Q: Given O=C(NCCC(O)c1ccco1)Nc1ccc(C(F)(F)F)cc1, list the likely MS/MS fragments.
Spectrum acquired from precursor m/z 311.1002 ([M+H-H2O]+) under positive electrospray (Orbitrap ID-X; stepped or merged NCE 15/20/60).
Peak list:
Dominant (over 30%): 79.0538 [C6H7+] / 107.0487 [C7H7O+]
Intermediate (5 to 30%): 95.0487 [C6H7O+] / 124.0753 [C7H10NO+] / 217.0583 [C9H8F3N2O+] / 311.1006
Minor (up to 5%): 56.0492 [C3H6N+] / 77.0382 [C6H5+] / 105.0443 [C6H5N2+] / 114.0909 [C6H12NO+] / 243.0740 [C11H10F3N2O+]
